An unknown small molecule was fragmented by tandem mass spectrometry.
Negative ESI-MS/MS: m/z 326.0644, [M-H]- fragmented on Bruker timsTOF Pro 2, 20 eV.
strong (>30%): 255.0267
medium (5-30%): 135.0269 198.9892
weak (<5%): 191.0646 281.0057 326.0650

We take [M-H]-, so the intact neutral weighs 326.0644 + 1.0073 = 327.0717 Da.
Formula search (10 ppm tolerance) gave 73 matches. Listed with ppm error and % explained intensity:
C11H11F2N7OS +0.9 ppm, 100%
C7H16F3N3O6S +1.5 ppm, 100%
C13H17N3O3S2 +1.7 ppm, 100%
C8H9F4N7O3 +4.2 ppm, 100%
C11H14N5O5P -4.8 ppm, 100%
The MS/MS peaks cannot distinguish C13H17N3O3S2 from C8H9F4N7O3. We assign C13H17N3O3S2 (+1.7 ppm error, RDBE 7).
Diagnostic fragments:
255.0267 C10H11N2O2S2-, loss of C3H5NO
198.9892 C8H7O2S2-, loss of C5H9N3O
135.0269 C8H7S-, loss of C5H9N3O3S
Note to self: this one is CCNC(=O)NCCNS(=O)(=O)c1csc2ccccc12, C13H17N3O3S2.
